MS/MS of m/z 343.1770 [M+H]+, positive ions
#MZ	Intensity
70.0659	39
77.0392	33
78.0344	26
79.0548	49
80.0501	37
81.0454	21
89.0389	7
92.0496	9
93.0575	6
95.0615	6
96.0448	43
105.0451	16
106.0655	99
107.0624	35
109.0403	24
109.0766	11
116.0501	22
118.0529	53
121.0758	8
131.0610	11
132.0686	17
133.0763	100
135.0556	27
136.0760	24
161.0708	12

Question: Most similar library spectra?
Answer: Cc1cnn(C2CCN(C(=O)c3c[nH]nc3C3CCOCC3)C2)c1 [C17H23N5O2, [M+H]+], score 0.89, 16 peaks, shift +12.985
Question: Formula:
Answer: C18H22N4O3
Question: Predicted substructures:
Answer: amide, pyridine, pyrrolidine, pyrazole
Question: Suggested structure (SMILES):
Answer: O=C(c1c[nH]nc1C1CCOCC1)N1CCC(Oc2ccccn2)C1
Question: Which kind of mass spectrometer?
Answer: Bruker timsTOF Pro 2
Question: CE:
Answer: 60 eV
Question: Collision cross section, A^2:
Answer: 172.9
